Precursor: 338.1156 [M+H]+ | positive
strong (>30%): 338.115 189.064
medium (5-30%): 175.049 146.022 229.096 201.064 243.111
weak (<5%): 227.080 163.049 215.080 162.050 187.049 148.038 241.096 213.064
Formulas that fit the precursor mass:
C16H20NO5P (+1.2 ppm), C14H22F2NO2PS (+1.9 ppm), C13H18F3N3O2S (+3.4 ppm), C15H19N3O4S (-3.9 ppm), C13H24NO5PS (-8.8 ppm); 68 CHNOPSFCl formulas within 10 ppm
What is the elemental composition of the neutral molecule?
C13H18F3N3O2S
Precursor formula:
C13H19F3N3O2S+
What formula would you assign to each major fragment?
243.111 C12H14F3N2+, 229.096 C11H12F3N2+, 227.080 C11H10F3N2+, 201.064 C9H8F3N2+, 189.064 C8H8F3N2+, 175.049 C7H6F3N2+, 163.049 C6H6F3N2+, 146.022 C6H3F3N+
Annotated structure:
CS(=O)(=O)NCC1CCCN(c2cc(C(F)(F)F)ccn2)C1
Instrument:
Bruker timsTOF Pro 2
Energy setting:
stepped 20/40/60 eV
